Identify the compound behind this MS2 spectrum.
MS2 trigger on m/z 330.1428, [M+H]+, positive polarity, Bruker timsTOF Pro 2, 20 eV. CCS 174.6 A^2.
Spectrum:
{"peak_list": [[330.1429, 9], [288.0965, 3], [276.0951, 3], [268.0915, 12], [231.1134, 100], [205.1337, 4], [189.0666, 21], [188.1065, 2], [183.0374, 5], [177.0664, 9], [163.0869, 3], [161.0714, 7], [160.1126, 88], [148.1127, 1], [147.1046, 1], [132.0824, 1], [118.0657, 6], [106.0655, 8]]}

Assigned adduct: [M+H]+. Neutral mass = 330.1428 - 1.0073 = 329.1355 Da.
Taking C15H18F3N3O2 from the 48 candidates at 10 ppm (+1.3 ppm error, RDBE 7).
Key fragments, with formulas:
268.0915 C12H12F2N3O2+, loss of C3H7F
231.1134 C13H15N2O2+, loss of C2H4F3N
189.0666 C10H9N2O2+, loss of C5H10F3N
177.0664 C9H9N2O2+, loss of C6H10F3N
160.1126 C11H14N+, loss of C4H5F3N2O2
Top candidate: 1-{2-[(cyclopropylmethyl)(phenyl)amino]acetyl}-3-(2,2,2-trifluoroethyl)urea, C15H18F3N3O2, SMILES c1ccccc1N(CC(=O)NC(=O)NCC(F)(F)F)CC1CC1
